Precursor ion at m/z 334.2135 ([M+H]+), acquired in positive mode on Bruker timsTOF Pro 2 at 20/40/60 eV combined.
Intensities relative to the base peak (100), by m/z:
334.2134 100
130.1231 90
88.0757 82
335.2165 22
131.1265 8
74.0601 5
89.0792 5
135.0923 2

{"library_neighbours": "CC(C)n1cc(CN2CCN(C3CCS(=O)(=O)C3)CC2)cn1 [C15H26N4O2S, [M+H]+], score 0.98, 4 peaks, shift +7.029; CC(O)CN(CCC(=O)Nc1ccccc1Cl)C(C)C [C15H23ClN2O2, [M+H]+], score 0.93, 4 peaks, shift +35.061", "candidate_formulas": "C18H27N3O3 (+2.9 ppm), C16H24FN7 (-4.5 ppm), C15H28F5NO (-8.6 ppm), C23H27NO (-9.1 ppm), C15H29ClFN5 (-10.0 ppm); 18 CHNOPSFCl formulas within 10 ppm", "formula": "C18H27N3O3", "groups": "amide; lactam; alcohol; tertiary amine; benzene ring", "name": "5-{2-[butyl(2-hydroxyethyl)amino]acetyl}-4-methyl-2,3,4,5-tetrahydro-1H-1,5-benzodiazepin-2-one", "smiles": "CCCCN(CCO)CC(=O)N1c2ccccc2NC(=O)CC1C"}
